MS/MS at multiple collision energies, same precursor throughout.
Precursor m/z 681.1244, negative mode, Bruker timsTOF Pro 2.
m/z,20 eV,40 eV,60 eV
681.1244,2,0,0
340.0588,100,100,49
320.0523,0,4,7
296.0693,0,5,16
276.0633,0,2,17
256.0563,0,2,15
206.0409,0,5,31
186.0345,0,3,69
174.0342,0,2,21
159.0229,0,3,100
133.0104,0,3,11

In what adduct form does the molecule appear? [2M-H]-. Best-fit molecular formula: C11H14F3N3O4S. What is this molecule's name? (3S,4S)-1-[(1,2-dimethyl-1H-imidazol-4-yl)sulfonyl]-4-(trifluoromethyl)pyrrolidine-3-carboxylic acid. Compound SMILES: C(F)(F)(F)C1CN(S(=O)(=O)c2cn(C)c(C)n2)CC1C(=O)O.
